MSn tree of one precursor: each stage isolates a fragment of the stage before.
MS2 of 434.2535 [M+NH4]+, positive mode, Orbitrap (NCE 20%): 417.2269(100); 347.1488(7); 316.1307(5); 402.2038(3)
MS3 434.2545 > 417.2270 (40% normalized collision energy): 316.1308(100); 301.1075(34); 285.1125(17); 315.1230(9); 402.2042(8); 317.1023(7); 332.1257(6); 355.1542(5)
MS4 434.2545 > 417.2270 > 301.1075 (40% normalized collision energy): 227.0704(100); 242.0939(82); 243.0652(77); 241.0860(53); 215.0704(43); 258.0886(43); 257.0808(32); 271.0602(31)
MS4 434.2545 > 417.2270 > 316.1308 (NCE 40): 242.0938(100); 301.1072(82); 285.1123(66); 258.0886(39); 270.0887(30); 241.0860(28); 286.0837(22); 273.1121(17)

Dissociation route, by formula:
C24H36NO6+ -(H3N)-> C24H33O6+ -(C7H16O)-> C17H17O5+
C24H36NO6+ -(H3N)-> C24H33O6+ -(C6H13O)-> C18H20O5+
Molecular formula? C24H32O6. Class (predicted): Tannins / Hydrolyzable tannins. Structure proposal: COc1cc2c(c(OC)c1OC)-c1c(cc(OC)c(OC)c1OC)CC(C)C(C)C2. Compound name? schisandrin A.
